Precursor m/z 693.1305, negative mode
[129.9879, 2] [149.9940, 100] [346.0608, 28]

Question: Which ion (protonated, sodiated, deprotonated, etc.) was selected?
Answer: [2M-H]-
Question: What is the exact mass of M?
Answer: 347.0686
Question: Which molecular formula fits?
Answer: C12H15F2N5OS2
Question: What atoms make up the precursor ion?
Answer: C24H29F4N10O2S4-
Question: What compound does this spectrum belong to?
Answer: 3-[(4-tert-butyl-1,3-thiazol-2-yl)methyl]-1-[5-(difluoromethyl)-1,3,4-thiadiazol-2-yl]urea
Question: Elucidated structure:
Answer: CC(C)(C)c1csc(CNC(=O)Nc2nnc(C(F)F)s2)n1
Question: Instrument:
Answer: Bruker timsTOF Pro 2
Question: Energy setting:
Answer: 60 eV
Question: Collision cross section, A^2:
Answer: 265.6
